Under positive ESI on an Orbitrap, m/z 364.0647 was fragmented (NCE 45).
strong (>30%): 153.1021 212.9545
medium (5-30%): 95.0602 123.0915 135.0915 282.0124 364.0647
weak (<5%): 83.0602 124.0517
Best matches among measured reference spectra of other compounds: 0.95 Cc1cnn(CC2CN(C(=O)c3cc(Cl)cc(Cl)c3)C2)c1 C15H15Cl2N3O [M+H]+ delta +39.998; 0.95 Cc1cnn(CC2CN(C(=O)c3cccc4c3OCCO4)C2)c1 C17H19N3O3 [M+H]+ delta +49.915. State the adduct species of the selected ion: [M+H]+. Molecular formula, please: C16H18BrN3O2. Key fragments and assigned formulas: 282.0124 C12H13BrNO2+, 212.9545 C8H6BrO2+, 135.0915 C8H11N2+, 123.0915 C7H11N2+, 95.0602 C5H7N2+. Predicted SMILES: COc1ccc(Br)c(C(=O)N2CC(Cn3cc(C)cn3)C2)c1.
